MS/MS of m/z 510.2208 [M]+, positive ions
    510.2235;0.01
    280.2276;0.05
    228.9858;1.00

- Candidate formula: C26H41BrNO4+
- Can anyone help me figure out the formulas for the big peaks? 280.2276 C17H30NO2+; 228.9858 C9H10BrO2+
- Name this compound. Pinaverium
- Compound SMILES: COc1cc(Br)c(C[N+]2(CCOCCC3CCC4CC3C4(C)C)CCOCC2)cc1OC
- MS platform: Orbitrap ID-X
- Which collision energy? 20% (normalized)
